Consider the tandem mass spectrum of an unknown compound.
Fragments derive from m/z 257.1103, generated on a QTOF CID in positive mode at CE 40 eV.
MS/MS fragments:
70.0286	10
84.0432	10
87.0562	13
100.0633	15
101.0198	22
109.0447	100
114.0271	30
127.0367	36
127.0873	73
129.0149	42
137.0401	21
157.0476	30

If [M+H]+ is correct, the neutral compound is 257.1103 - 1.0073 = 256.1030 Da.
How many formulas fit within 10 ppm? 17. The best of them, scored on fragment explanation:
C9H15F3N2O3 -1.8 ppm, 47%
C12H14F2N2O2 +2.7 ppm, 100%
C12H17FN2OS -6.0 ppm, 75%
C15H13FN2O +7.2 ppm, 71%
m/z 127.0367 -> C7H5F2+ (from C12H14F2N2O2); no match within C12H17FN2OS.
We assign C12H14F2N2O2, which fits the MS/MS peaks best (+2.7 ppm; RDBE = 6).
Explained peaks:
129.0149 C6H3F2O+, loss of C6H12N2O
127.0873 C6H11N2O+, loss of C6H4F2O
127.0367 C7H5F2+, loss of C5H10N2O2
114.0271 C6H4F2+, loss of C6H11N2O2
109.0447 C7H6F+, loss of C5H9FN2O2; fluorobenzyl
Possible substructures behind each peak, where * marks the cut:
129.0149 *Oc1ccc(F)cc1F
127.0873 *CCNC(=O)NCC=C
114.0271 *c1ccc(F)cc1F
Best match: 1-[2-(2,4-difluorophenoxy)ethyl]-3-(prop-2-en-1-yl)urea (C12H14F2N2O2), SMILES C=CCNC(=O)NCCOc1ccc(F)cc1F
